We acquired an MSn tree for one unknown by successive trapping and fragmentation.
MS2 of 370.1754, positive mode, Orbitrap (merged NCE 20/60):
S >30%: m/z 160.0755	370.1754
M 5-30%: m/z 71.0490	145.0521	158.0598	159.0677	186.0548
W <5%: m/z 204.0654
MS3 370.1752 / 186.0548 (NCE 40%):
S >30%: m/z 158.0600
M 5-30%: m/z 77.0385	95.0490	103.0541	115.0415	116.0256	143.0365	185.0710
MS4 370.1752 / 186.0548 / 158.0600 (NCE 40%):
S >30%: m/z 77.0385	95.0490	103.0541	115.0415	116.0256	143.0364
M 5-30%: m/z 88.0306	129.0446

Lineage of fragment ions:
C20H24N3O4+, minus C9H16N2O2 gives C11H8NO2+, minus CO gives C10H8NO+
Q: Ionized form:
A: [M+H]+
Q: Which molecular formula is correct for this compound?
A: C20H23N3O4
Q: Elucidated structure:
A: COc1ccc2nccc(C(=O)N3CCN(C(=O)C4CCCO4)CC3)c2c1
